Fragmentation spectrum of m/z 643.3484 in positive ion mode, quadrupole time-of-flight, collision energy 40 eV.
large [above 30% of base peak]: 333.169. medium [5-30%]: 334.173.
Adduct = [2M+Na]+
Formula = C18H22N4O
Fragments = 333.169 C18H22N4NaO+
